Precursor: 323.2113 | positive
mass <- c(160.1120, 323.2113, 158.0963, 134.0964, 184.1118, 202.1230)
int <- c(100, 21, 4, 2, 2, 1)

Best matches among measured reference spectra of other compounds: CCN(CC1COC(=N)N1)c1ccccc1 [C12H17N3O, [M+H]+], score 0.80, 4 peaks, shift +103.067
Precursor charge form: [M+H]+
Monoisotopic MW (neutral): 322.2045
Which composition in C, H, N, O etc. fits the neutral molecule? C21H26N2O
Name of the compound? 1-(2,3-dimethyl-1H-indol-1-yl)-3-[(3,4-dimethylphenyl)amino]propan-2-ol
Any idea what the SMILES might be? Cc1ccc(NCC(O)Cn2c(C)c(C)c3ccccc32)cc1C
MS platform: Orbitrap ID-X
Energy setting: NCE 20
